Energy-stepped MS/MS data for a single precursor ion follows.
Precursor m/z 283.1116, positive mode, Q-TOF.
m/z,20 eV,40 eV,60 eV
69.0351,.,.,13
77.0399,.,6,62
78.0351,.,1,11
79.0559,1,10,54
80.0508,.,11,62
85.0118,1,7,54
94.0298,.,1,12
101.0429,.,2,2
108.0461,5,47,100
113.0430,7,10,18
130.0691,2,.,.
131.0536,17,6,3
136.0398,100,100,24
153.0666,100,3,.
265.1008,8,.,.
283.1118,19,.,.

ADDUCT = [M+H]+
FORMULA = C13H18N2O3S
SMILES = O=C(NC1(CO)CCSCC1)c1ncoc1C1CC1
NAME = 5-cyclopropyl-N-[4-(hydroxymethyl)thian-4-yl]-1,3-oxazole-4-carboxamide
